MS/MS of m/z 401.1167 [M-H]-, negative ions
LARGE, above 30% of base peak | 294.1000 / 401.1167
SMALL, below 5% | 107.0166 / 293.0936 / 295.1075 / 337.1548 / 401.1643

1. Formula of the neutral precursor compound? C20H22N2O5S
2. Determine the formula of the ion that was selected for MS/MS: C20H21N2O5S-
3. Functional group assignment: amide; aniline nitrogen; sulfonamide; benzene ring
4. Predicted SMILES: CCCS(=O)(=O)N1CCCc2ccc(NC(=O)c3ccc4c(c3)OCO4)cc21
5. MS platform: Orbitrap ID-X
6. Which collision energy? 20% (normalized)
